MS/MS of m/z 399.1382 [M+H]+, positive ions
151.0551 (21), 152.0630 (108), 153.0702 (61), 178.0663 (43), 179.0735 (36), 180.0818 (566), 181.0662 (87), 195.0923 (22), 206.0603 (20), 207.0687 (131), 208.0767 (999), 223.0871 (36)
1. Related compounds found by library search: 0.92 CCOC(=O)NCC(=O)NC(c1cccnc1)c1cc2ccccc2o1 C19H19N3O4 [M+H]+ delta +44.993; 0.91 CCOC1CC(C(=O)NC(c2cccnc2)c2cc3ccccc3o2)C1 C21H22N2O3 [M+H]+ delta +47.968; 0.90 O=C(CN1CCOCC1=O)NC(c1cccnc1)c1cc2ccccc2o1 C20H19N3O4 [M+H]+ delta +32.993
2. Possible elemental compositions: C21H22N2O4S (+2.2 ppm), C17H26F3O3PS (+4.2 ppm), C18H30Cl2FO2P (-8.9 ppm), C10H26Cl2F2N8S (-9.3 ppm); 164 CHNOPSFCl formulas within 10 ppm
3. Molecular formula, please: C21H22N2O4S
4. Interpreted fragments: 208.0767 C14H10NO+; 180.0818 C13H10N+; 178.0663 C13H8N+
5. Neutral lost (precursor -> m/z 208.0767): C7H13NO3S
6. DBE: 12
7. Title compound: N-[(1-benzofuran-2-yl)(pyridin-3-yl)methyl]-2-[1-(methanesulfonylmethyl)cyclopropyl]acetamide
8. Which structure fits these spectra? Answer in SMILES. c12ccccc1oc(C(NC(=O)CC1(CS(C)(=O)=O)CC1)c1cccnc1)c2
9. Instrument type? Bruker timsTOF Pro 2
10. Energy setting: 60 eV
11. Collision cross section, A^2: 194.1
